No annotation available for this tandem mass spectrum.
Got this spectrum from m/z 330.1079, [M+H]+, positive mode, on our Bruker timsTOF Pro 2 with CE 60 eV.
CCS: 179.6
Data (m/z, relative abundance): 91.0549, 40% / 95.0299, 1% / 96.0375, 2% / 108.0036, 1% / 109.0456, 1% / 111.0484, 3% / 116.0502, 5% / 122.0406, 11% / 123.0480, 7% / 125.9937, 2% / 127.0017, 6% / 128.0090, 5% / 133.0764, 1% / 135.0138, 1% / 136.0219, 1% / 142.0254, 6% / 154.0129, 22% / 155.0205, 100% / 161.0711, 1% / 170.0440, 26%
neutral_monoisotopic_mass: 329.0998. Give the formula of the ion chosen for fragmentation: C17H17FN3OS+. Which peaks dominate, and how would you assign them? 170.0440 C8H9FNS+, 155.0205 C7H6FNS+, 154.0129 C7H5FNS+, 123.0480 C7H6FN+, 122.0406 C7H5FN+. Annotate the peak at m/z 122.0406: C7H5FN+. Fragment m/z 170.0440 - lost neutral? C9H8N2O. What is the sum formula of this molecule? C17H16FN3OS. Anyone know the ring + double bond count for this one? 11. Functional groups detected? aniline nitrogen, thioether, benzene ring, aryl fluoride. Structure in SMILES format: CSc1ccc(NCc2nnc(Cc3ccccc3)o2)cc1F.
